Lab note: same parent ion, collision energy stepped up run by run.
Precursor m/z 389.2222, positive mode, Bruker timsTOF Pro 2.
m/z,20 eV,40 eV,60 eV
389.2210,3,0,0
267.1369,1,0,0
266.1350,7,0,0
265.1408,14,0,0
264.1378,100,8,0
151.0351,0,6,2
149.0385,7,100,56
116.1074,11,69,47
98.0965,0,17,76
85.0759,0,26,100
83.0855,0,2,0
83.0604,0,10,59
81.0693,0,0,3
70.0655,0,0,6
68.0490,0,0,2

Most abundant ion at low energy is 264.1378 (C10H22N3O3S+); at high energy it is 85.0759 (C4H9N2+).
- What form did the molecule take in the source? [M+H]+
- Which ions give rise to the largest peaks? 264.1378 C10H22N3O3S+, 116.1074 C6H14NO+, 98.0965 C6H12N+, 85.0759 C4H9N2+, 83.0604 C4H7N2+
- What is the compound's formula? C17H32N4O4S
- Candidate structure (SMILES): O=C(NC1CCCCC1)N1CCN(S(=O)(=O)N2CC(C)OC(C)C2)CC1
